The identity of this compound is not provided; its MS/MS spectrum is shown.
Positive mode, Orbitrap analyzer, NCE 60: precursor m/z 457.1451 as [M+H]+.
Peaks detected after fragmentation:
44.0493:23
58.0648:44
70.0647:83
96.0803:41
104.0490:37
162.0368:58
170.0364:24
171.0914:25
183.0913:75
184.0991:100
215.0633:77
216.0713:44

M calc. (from [M+H]+): 457.1451 - 1.0073 = 456.1378 Da
Of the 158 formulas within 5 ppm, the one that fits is C23H25ClN4O2S (-1.9 ppm, RDBE 13).
What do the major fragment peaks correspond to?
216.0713 C12H12N2S+, loss of C11H14ClN2O2
215.0633 C12H11N2S+, loss of C11H15ClN2O2
171.0914 C11H11N2+, loss of C12H15ClN2O2S
170.0364 C8H9ClNO+, loss of C15H17N3OS
104.0490 C7H6N+, loss of C16H20ClN3O2S
96.0803 C6H10N+, loss of C17H16ClN3O2S
70.0647 C4H8N+, loss of C19H18ClN3O2S
58.0648 C3H8N+, loss of C20H18ClN3O2S
44.0493 C2H6N+, loss of C21H20ClN3O2S
Annotation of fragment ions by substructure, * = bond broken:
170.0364 *CC(=O)Nc1ccc(*)c(Cl)c1
104.0490 *N=C(*)c1ccccc1
96.0803 *C1(*)CCN(C)CC1
These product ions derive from COc1ccc(NC(=O)CSC2=NC3(CCN(C)CC3)N=C2c2ccccc2)cc1Cl, molecular formula C23H25ClN4O2S.
